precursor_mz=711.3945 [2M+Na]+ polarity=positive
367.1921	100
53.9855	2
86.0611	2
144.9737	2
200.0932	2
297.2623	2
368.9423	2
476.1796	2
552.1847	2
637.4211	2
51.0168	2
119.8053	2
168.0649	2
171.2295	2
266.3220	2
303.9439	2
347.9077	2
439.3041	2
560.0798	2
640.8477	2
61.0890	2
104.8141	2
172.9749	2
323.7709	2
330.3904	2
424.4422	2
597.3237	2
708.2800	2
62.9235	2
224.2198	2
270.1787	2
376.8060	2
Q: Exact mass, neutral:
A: 344.2012
Q: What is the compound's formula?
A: C19H25FN4O
Q: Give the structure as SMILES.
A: CCn1nc(C)c(C(=O)N2CCN(Cc3ccccc3F)CC2)c1C
Q: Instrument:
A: Bruker timsTOF Pro 2
Q: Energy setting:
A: 60 eV
Q: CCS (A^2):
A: 285.9
